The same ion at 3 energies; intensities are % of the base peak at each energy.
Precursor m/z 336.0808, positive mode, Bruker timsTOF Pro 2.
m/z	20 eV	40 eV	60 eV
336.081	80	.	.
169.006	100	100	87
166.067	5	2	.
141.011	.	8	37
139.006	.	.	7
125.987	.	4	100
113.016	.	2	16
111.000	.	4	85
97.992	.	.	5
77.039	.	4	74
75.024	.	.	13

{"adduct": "[M+H]+", "fragments": "125.987 C6H3ClO+; 111.000 C6H4Cl+", "formula": "C17H15ClFNO3", "name": "4-(3-chloro-4-methoxybenzoyl)-7-fluoro-2-methyl-3,4-dihydro-2H-1,4-benzoxazine", "smiles": "COc1ccc(C(=O)N2CC(C)Oc3cc(F)ccc32)cc1Cl"}
